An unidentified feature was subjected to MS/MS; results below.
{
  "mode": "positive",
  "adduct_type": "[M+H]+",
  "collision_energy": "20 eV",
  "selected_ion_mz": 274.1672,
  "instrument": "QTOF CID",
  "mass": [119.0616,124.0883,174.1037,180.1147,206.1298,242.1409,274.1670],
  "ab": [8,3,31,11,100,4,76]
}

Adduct [M+H]+ -> M = 274.1672 - 1.0073 = 273.1599 Da
The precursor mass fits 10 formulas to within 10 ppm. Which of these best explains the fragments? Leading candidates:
C11H20FN5O2 -0.7 ppm, 16%
C6H21ClFN9 +2.5 ppm, 12%
C14H19N5O +3.5 ppm, 100%
C13H23NO5 +8.4 ppm, 11%
Taking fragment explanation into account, C14H19N5O ranks highest (+3.5 ppm; RDBE 8).
MS2 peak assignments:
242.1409 C13H16N5+, loss of methanol (CH4O)
206.1298 C11H16N3O+, loss of C3H4N2
180.1147 C9H14N3O+, loss of C5H6N2
174.1037 C10H12N3+, loss of C4H8N2O
124.0883 C6H10N3+, loss of C8H10N2O
119.0616 C7H7N2+, loss of C7H13N3O
Possible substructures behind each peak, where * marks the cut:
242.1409 *C1CC(c2ncc[nH]2)N(c2nc(C)cc(C)n2)C1
206.1298 *C1CC(OC)CN1c1nc(C)cc(C)n1
180.1147 *C(CN(*)c1nc(C)cc(C)n1)OC
174.1037 *C1CC(*)N(c2nc(C)cc(C)n2)C1
Top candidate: 2-[(4R)-2-(1H-imidazol-2-yl)-4-methoxypyrrolidin-1-yl]-4,6-dimethylpyrimidine, C14H19N5O, SMILES COC1CC(c2ncc[nH]2)N(c2nc(C)cc(C)n2)C1
